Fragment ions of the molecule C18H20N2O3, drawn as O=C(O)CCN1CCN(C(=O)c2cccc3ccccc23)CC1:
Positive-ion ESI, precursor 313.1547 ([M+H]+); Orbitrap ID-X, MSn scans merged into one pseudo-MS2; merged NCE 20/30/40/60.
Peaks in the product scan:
[
* 95.0491 / 18
* 117.0698 / 8
* 126.0463 / 8
* 127.0541 / 23
* 145.0646 / 67
* 155.0491 / 100
* 155.0601 / 33
* 313.1544 / 19
]
